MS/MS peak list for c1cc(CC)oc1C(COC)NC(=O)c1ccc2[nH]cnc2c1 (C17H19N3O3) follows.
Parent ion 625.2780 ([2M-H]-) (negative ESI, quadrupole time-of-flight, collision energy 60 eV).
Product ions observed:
312.135 100, 280.109 62, 267.102 13, 280.145 10, 145.029 8, 163.030 4
Ion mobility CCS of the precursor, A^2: 241.8
